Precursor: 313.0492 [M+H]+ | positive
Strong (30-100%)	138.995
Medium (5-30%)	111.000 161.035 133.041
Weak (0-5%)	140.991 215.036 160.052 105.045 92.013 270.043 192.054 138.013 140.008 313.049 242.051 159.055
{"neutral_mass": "312.0414", "formula": "C15H9ClN4O2", "smiles": "Cc1noc2ncc(-c3nnc(-c4ccccc4Cl)o3)cc12", "instrument": "Bruker timsTOF Pro 2", "collision_energy": "40 eV", "ccs": "169.2"}
